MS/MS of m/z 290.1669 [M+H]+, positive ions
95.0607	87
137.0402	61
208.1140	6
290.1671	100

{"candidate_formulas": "C8H22ClF2N7 (+1.0 ppm), C16H20FN3O (+2.0 ppm), C15H25ClFNO (-4.3 ppm), C10H22F3N3O3 (-5.9 ppm), C9H17F2N9 (+7.4 ppm); 13 CHNOPSFCl formulas within 10 ppm", "formula": "C16H20FN3O", "smiles": "CCCN(Cc1cnn(C)c1)C(=O)c1cccc(C)c1F", "instrument": "Bruker timsTOF Pro 2", "collision_energy": "20 eV", "ccs": "173.6"}
